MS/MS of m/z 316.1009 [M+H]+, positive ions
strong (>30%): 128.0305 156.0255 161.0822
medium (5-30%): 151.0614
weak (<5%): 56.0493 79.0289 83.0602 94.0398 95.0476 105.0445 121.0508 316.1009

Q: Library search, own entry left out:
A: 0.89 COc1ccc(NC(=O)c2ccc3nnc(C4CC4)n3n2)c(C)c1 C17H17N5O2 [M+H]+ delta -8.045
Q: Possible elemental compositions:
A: C15H11F2N5O (+1.5 ppm), C12H12F3N5O2 (-2.2 ppm), C13H16F2N3O2P (-3.8 ppm); 20 CHNOPSFCl formulas within 5 ppm
Q: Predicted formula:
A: C15H11F2N5O
Q: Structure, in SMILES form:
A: O=C(Nc1ccc(F)c(F)c1)c1ccc2nnc(C3CC3)n2n1
Q: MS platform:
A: Orbitrap ID-X
Q: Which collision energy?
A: NCE 45%
